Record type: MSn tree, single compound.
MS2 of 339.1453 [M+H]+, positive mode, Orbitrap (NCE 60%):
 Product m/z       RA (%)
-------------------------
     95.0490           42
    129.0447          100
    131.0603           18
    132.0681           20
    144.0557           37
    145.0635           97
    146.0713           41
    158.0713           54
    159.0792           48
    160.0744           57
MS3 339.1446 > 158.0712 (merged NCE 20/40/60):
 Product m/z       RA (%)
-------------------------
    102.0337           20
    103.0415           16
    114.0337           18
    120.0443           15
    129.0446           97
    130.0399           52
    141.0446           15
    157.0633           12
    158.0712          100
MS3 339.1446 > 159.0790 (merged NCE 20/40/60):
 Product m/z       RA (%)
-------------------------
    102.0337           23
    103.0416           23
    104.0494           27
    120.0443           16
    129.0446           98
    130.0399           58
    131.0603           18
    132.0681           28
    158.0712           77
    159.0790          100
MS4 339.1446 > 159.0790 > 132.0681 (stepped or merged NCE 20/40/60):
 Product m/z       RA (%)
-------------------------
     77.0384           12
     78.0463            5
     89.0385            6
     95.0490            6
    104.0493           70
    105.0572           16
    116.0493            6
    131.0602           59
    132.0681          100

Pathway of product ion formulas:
C18H19N4O3+ -(C9H11NO3)-> C9H8N3+
C18H19N4O3+ -(C9H10NO3)-> C9H9N3+ -(CHN)-> C8H8N2+
- Which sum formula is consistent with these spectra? C18H18N4O3
- Elucidated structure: CCOc1ccccc1OCC(=O)NN=C1N=C(N)c2ccccc21
